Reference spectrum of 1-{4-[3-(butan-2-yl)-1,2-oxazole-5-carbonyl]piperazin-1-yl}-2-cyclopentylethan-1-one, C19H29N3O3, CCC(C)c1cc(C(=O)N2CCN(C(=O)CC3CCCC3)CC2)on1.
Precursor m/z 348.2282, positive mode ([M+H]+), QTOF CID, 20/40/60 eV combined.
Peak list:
{"peaks": [[68.013, 3, "C3H2NO+"], [83.086, 14, "C6H11+"], [87.092, 11, "C4H11N2+"], [111.081, 2, "C7H11O+"], [113.071, 3, "C5H9N2O+"], [124.076, 3, "C7H10NO+"], [139.051, 6, "C6H7N2O2+"], [182.093, 8, "C8H12N3O2+"], [195.113, 6, "C10H15N2O2+"], [238.156, 100, "C12H20N3O2+"], [348.229, 11, "C19H30N3O3+"]]}
CCS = 197.5
